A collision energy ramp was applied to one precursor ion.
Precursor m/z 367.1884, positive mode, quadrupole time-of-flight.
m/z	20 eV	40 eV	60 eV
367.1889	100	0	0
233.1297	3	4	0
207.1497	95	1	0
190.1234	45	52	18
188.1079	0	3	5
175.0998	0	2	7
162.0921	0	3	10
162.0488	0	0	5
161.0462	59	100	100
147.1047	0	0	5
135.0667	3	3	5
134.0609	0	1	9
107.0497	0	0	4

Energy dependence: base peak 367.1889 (C19H23N6O2+) at low CE -> 161.0462 (C7H5N4O+) at high CE.
{"adduct": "[M+H]+", "formula": "C19H22N6O2", "smiles": "COc1cccc(N2CCCC(NC(=O)Nc3nc4ccccn4n3)C2)c1"}
